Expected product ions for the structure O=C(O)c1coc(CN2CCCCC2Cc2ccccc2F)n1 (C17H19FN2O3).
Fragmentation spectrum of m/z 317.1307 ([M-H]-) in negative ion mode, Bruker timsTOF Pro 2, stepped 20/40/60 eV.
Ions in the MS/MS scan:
| m/z | rel. int. | ion |
|---|---|---|
| 96.033 | 56 | C4H4N2O- |
| 97.041 | 63 | C4H5N2O- |
| 109.045 | 83 | C7H6F- |
| 163.088 | 296 | C9H11N2O- |
| 253.136 | 31 |  |
| 273.141 | 999 | C16H18FN2O- |
| 317.131 | 225 | C17H18FN2O3- |
